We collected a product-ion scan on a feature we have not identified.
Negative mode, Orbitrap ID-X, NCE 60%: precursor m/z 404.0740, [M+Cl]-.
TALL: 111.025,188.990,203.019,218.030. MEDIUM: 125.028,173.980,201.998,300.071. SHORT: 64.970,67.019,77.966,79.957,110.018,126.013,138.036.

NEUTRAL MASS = 369.1046
PRECURSOR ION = C17H20ClFNO5S-
FRAGMENTS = 218.030 C8H9FNO3S-, 203.019 C8H8FO3S-, 111.025 C6H4FO-
FORMULA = C17H20FNO5S
RDBE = 8
SMILES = CCOc1ccc(S(=O)(=O)NCC(O)(c2ccco2)C2CC2)cc1F
